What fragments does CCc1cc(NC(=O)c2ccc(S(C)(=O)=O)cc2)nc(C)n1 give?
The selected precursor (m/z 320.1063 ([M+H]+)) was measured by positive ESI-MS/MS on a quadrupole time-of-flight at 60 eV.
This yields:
65.039	92
77.039	93
92.026	207
93.034	608
98.060	330
104.026	208
121.029	999
139.087	74
Collision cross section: 184.9
